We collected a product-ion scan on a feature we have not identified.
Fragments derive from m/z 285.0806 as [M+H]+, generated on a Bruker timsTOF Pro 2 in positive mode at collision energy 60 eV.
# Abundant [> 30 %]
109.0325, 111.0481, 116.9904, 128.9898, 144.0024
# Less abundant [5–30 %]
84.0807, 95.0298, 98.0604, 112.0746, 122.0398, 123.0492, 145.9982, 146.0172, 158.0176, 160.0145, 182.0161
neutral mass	284.0728
diagnostic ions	84.0807 = tetrahydropyridinium (piperidine type)
formula	C13H14ClFN2O2
rdbe	7
smiles	CN1CC(C(=O)Nc2ccc(F)c(Cl)c2)CCC1=O
